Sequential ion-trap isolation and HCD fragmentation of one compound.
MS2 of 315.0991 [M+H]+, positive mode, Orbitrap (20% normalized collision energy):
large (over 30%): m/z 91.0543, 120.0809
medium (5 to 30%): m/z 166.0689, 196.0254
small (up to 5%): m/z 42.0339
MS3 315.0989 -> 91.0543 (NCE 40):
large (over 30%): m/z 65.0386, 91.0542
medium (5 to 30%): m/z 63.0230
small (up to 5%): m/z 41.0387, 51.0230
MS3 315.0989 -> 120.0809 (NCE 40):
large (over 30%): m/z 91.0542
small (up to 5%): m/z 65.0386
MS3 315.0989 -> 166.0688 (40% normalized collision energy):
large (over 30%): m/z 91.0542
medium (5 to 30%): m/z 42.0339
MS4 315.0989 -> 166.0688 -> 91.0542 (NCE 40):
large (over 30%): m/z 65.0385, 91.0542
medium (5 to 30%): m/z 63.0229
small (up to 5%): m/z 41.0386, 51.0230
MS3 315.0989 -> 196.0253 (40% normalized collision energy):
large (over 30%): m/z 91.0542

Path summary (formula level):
C17H19N2S2+ -(C10H12N2S2)-> C7H7+
C17H19N2S2+ -(C9H9NS2)-> C8H10N+
C17H19N2S2+ -(C8H7NS)-> C9H12NS+ -(C2H5NS)-> C7H7+
C17H19N2S2+ -(C8H9N)-> C9H10NS2+
1. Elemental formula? C17H18N2S2
2. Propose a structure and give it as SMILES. S=C1SCN(Cc2ccccc2)CN1Cc1ccccc1
3. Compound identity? Sulbentine
